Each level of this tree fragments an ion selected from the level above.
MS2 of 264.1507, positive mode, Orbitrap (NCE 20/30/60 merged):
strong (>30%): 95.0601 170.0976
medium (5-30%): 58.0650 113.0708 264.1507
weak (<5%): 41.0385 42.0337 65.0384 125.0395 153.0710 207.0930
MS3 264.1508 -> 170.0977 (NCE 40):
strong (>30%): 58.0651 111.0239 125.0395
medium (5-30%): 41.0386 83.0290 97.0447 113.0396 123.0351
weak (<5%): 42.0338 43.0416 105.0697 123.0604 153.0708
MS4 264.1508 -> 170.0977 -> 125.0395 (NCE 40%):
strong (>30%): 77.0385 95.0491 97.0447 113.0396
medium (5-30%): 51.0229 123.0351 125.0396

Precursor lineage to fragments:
C14H19FN3O+ -(C5H6N2)-> C9H13FNO+ -(C2H7N)-> C7H6FO+
Q: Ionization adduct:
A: [M+H]+
Q: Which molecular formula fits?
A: C14H18FN3O
Q: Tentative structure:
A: Cc1cc(CNC(C)COc2ccc(F)cc2)n[nH]1
